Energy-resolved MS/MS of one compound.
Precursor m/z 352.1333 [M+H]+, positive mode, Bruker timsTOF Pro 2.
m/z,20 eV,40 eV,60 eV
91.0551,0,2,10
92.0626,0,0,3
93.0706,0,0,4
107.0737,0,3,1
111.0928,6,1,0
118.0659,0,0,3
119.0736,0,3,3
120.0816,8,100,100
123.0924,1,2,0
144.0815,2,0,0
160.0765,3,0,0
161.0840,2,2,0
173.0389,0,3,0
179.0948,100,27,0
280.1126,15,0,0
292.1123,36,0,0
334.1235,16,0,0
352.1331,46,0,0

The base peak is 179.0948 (C10H13NO2+) when the collision energy is low and 120.0816 (C8H10N+) when it is high.
Q: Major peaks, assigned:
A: 334.1235 C16H20N3O3S+, 292.1123 C14H18N3O2S+, 280.1126 C13H18N3O2S+, 179.0948 C10H13NO2+, 120.0816 C8H10N+, 91.0551 C7H7+
Q: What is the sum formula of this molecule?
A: C16H21N3O4S
Q: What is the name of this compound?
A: 3-[N-(4-methylphenyl)-1-(propan-2-yl)-1H-imidazole-4-sulfonamido]propanoic acid
Q: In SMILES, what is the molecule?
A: Cc1ccc(N(CCC(=O)O)S(=O)(=O)c2cn(C(C)C)cn2)cc1
